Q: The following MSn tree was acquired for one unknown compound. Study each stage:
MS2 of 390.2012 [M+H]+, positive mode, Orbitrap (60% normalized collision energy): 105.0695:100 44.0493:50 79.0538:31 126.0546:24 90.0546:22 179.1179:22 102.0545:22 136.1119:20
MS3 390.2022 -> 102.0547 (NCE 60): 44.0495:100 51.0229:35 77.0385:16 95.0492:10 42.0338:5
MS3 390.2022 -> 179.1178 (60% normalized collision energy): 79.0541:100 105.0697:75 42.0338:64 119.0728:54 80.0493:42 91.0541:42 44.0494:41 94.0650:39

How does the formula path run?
C20H28N3O5+ -(C16H20N2O3)-> C4H8NO2+
C20H28N3O5+ -(C10H13NO4)-> C10H15N2O+
{"formula": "C20H27N3O5", "smiles": "COc1cccc(NC(=O)N2C3CCC2CC2(C3)CN(C)C(=O)CO2)c1OC"}
